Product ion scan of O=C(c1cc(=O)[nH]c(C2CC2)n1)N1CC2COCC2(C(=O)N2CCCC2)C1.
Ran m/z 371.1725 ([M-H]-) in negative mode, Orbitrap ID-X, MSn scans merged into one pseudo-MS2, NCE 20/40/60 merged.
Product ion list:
41.998 Th / 0.43 (CNO-)
66.035 Th / 0.29 (C4H4N-)
85.008 Th / 0.39
134.048 Th / 0.14 (C7H6N2O-)
135.056 Th / 0.54 (C7H7N2O-)
145.027 Th / 0.10
190.062 Th / 0.42 (C9H8N3O2-)
216.078 Th / 0.47 (C11H10N3O2-)
325.118 Th / 0.15
371.174 Th / 1.00 (C19H23N4O4-)
